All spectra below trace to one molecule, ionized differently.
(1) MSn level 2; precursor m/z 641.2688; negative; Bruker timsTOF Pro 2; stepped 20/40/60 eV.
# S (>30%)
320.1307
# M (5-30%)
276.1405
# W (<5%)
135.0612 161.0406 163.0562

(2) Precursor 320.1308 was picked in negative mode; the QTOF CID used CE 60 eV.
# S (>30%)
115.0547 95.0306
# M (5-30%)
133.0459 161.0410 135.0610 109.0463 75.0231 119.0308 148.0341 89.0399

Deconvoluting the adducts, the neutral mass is 321.1380 from 641.2688 as [2M-H]-; 321.1381 from 320.1308 as [M-H]-.
Q: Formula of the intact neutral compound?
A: C17H20FNO4
Q: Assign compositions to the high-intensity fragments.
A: from the [2M-H]- precursor, 320.1307 C17H19FNO4-, 276.1405 C16H19FNO2-, 161.0406 C10H6FO-, 135.0612 C9H8F-
Q: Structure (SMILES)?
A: O=C(O)CN(C(=O)C1CC1c1cccc(F)c1)C1CCOCC1
